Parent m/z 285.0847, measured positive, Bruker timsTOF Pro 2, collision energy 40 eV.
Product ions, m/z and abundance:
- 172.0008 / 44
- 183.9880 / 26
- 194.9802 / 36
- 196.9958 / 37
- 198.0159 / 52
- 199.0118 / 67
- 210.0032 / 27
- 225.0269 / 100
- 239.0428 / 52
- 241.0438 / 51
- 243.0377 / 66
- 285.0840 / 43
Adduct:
[M+H]+
Top-ranked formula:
C11H16N4OS2
Annotation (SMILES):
CCCN(CCO)c1ncnc2nc(SC)sc12
